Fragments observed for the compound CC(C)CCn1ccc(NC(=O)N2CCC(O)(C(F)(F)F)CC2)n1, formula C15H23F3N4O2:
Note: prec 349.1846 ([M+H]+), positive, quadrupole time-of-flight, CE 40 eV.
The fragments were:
{(103.036;2.6) [C5H5F2+] / (110.036;33.7) / (112.056;2.3) / (132.063;27.4) [C6H8F2N+] / (152.069;66.0) [C6H9F3N+] / (170.079;100.0) [C6H11F3NO+] / (180.114;63.1) / (196.058;2.7) [C7H9F3NO2+]}
